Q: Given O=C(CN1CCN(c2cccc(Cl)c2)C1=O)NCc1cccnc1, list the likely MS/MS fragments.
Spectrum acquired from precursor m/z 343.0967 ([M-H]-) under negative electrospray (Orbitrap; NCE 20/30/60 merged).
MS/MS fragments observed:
Tall [>30%]:
190.0613, 216.0770, 343.0959
Medium [5-30%]:
41.9981, 82.0292, 97.0039, 126.0109, 189.0535, 190.0975, 209.0477
Short [<5%]:
70.0294, 133.0399, 160.0872
